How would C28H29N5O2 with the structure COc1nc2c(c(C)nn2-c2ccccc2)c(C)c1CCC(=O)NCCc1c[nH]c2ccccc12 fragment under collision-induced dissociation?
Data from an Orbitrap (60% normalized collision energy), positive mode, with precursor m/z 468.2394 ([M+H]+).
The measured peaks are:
```text
266.1288(100)
144.0803(61)
254.1286(15)
308.1395(9)
252.1126(5)
117.0693(3)
143.0725(3)
236.1180(3)
225.1022(3)
195.0915(2)
280.1439(2)
```
